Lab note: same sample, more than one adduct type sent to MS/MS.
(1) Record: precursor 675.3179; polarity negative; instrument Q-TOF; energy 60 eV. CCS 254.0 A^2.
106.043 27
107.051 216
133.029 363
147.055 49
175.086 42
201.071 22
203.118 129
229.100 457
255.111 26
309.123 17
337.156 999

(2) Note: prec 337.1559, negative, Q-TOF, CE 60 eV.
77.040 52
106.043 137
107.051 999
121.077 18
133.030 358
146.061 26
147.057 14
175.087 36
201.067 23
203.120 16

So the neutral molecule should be 338.1626 from 675.3179 as [2M-H]-, 338.1632 from 337.1559 as [M-H]-.
So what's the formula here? C20H22N2O3. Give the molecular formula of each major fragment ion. from the [2M-H]- precursor, 337.156 C20H21N2O3-; 229.100 C13H13N2O2-; 203.118 C12H15N2O-; 133.029 C8H5O2-; 107.051 C7H7O-. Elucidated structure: O=C(Cc1ccccc1O)NCc1cccc(NC(=O)C2CCC2)c1.
